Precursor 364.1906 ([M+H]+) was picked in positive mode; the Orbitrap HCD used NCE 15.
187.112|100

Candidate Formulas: C23H25NO3 (-0.3 ppm), C17H31Cl2N3O (-3.0 ppm), C18H34ClNS2 (+3.3 ppm); 23 CHNOPSFCl formulas within 5 ppm
Formula: C23H25NO3
Groups: lactam; ketone; alcohol; benzene ring
Name: 3-[2-(4-cyclohexylphenyl)-2-oxoethyl]-3-hydroxy-5-methyl-1,3-dihydro-2H-indol-2-one
Smiles: Cc1ccc2c(c1)C(O)(CC(=O)c1ccc(C3CCCCC3)cc1)C(=O)N2
